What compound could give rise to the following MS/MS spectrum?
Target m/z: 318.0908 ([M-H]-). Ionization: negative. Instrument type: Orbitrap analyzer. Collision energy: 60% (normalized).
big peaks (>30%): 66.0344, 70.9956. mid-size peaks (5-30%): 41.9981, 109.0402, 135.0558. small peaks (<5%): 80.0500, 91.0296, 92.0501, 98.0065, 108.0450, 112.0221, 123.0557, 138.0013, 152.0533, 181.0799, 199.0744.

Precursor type [M-H]-; M(neutral) = 318.0908 + 1.0073 = 319.0981 Da.
Accurate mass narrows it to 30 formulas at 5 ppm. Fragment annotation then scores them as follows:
C9H18N7O2PS +0.1 ppm, 100%
C10H18ClN7OS -0.4 ppm, 100%
C15H17N3O3S -3.1 ppm, 100%
C13H16F3N3OS +4.6 ppm, 100%
Rather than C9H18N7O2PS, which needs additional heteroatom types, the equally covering C15H17N3O3S is selected (-3.1 ppm, RDBE 9).
So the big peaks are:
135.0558 C7H7N2O-, loss of C8H9NO2S
109.0402 C5H5N2O-, loss of C10H11NO2S
98.0065 C4H4NS-, loss of C11H12N2O3
91.0296 C5H3N2-, loss of C10H13NO3S
66.0344 C4H4N-, loss of C11H12N2O3S
41.9981 CNO-, loss of C14H16N2O2S; cyanate
Rough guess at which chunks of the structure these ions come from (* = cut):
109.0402 *N(*)C(=O)c1ccc[nH]1
98.0065 *c1nc(C)c(*)s1
66.0344 *c1ccc[nH]1
Identification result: 4-methyl-2-[1-(1H-pyrrole-2-carbonyl)piperidin-4-yl]-1,3-thiazole-5-carboxylic acid (C15H17N3O3S) with SMILES Cc1nc(C2CCN(C(=O)c3ccc[nH]3)CC2)sc1C(=O)O.
